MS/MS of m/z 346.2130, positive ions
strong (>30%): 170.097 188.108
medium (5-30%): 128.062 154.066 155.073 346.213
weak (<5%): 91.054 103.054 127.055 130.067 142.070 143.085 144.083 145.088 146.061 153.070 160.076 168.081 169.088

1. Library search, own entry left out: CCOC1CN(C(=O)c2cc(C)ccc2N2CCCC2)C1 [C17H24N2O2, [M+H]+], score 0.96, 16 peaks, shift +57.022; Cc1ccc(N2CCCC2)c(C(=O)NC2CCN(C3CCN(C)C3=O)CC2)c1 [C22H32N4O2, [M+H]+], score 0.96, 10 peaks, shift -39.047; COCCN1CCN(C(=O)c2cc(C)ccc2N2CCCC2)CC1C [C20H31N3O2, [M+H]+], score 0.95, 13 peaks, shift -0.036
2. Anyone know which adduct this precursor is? [M+H]+
3. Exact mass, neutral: 345.2052
4. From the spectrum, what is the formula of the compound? C19H27N3O3
5. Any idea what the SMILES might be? Cc1ccc(N2CCCC2)c(C(=O)N2CCCC(O)(CC(N)=O)C2)c1
6. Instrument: Bruker timsTOF Pro 2
7. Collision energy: stepped 20/40/60 eV
8. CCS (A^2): 178.2
